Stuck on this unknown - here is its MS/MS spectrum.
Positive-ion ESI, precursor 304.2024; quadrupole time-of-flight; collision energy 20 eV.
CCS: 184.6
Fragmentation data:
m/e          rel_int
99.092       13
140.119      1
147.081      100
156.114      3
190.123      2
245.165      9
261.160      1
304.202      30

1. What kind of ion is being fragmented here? [M+H]+
2. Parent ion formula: C17H26N3O2+
3. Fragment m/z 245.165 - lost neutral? C2H5NO
4. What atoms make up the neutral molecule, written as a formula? C17H25N3O2
5. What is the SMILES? CCCc1ccc(C(=O)N2CCN(CC(=O)NC)CC2)cc1
6. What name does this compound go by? N-methyl-2-[4-(4-propylbenzoyl)piperazin-1-yl]acetamide
